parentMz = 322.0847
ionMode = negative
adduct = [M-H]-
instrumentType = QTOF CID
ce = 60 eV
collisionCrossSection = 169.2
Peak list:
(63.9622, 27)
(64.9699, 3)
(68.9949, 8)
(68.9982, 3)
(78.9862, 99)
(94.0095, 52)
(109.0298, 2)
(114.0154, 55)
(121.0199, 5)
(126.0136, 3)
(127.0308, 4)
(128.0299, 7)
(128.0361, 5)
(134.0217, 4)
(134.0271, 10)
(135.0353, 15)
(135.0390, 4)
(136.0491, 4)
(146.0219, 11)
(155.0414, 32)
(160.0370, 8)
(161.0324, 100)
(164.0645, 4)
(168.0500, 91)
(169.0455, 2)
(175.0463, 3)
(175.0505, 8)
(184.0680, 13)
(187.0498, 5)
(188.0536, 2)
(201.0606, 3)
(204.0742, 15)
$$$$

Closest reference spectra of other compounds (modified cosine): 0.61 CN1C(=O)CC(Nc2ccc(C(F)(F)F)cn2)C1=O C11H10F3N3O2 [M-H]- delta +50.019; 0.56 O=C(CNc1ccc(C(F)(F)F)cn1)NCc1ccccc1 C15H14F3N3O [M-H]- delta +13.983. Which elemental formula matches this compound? C12H16F3N3O2S. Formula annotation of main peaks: 204.0742 C8H9F3N3-; 184.0680 C8H8F2N3-; 161.0324 C6H4F3N2-; 155.0414 C7H5F2N2-; 146.0219 C6H3F3N-; 135.0353 C7H4FN2-; 78.9862 CH3O2S-; 63.9622 O2S-. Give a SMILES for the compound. O=S1(=O)CCN(CCNc2ccc(C(F)(F)F)cn2)CC1. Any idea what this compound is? 4-(2-{[5-(trifluoromethyl)pyridin-2-yl]amino}ethyl)-1lambda6-thiomorpholine-1,1-dione.
